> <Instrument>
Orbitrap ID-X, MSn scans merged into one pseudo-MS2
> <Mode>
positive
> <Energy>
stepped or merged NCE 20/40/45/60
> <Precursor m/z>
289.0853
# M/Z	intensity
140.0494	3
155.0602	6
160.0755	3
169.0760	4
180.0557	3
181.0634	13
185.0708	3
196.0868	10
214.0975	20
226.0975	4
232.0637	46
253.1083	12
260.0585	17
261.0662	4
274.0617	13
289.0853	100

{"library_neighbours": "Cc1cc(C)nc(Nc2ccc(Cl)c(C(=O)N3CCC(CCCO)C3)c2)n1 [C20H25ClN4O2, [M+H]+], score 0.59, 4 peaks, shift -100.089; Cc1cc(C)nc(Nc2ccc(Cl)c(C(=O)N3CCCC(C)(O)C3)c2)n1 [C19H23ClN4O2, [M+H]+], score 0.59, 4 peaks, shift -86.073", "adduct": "[M+H]+", "formula": "C14H13ClN4O", "smiles": "Cc1ccc2c(c1)C(=O)N(C)c1cnc(Cl)nc1N2C"}
